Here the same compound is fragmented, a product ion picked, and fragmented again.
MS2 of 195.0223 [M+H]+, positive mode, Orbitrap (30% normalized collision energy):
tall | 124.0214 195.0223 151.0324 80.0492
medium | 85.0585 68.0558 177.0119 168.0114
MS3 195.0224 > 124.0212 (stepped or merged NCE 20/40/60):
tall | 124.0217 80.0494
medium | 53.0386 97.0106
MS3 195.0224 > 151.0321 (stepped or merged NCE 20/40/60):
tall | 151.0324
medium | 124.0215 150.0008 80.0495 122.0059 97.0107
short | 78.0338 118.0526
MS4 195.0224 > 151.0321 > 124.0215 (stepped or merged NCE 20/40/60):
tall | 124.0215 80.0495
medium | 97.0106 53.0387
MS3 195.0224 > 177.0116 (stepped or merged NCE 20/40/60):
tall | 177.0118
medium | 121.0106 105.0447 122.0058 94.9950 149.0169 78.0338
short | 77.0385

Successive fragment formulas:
C8H7N2O2S+ -(CO2)-> C7H7N2S+ -(CHN)-> C6H6NS+
C8H7N2O2S+ -(H2O)-> C8H5N2OS+
- Empirical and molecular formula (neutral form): C8H6N2O2S
- Putative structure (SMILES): O=C(O)c1ccc(-c2cn[nH]c2)s1
